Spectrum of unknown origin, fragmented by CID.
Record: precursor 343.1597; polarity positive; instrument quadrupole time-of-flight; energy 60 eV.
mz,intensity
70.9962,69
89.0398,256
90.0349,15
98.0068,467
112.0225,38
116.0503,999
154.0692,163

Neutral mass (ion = [M+H]+): 343.1597 - 1.0073 = 342.1524 Da.
10 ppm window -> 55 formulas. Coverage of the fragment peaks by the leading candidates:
C13H17F3N8 -1.2 ppm, 100%
C12H21F3N4O4 +2.7 ppm, 100%
C18H22N4OS +2.9 ppm, 100%
C10H18F4N8O -4.5 ppm, 100%
Fragment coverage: C18H22N4OS equals C13H17F3N8. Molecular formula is C18H22N4OS (+2.9 ppm, RDBE 10).
With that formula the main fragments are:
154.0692 C8H12NS+, loss of C10H11N3O
116.0503 C8H6N+, loss of C10H17N3OS
98.0068 C4H4NS+, loss of C14H19N3O
89.0398 C7H5+, loss of C11H18N4OS
Substructures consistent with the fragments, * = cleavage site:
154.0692 *Cc1csc(C(C)(C)C)n1
116.0503 *Cc1ccc(C#N)cc1
98.0068 *Cc1csc(*)n1
89.0398 *Cc1ccc(*)cc1
Formula C18H22N4OS - structure CC(C)(C)c1nc(CNC(=O)N(C)Cc2ccc(C#N)cc2)cs1.
